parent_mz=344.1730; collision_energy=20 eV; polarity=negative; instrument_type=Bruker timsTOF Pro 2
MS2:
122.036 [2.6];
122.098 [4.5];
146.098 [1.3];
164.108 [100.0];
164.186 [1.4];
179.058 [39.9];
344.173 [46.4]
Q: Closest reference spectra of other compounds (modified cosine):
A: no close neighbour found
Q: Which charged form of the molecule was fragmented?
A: [M-H]-
Q: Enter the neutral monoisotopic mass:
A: 345.1801
Q: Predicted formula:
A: C17H23N5O3
Q: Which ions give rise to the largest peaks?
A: 179.058 C7H7N4O2-; 164.108 C10H14NO-; 122.098 C8H12N-
Q: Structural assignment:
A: CNC(=O)Cn1cc(NC(=O)N2CCCCC2c2ccc(C)o2)cn1
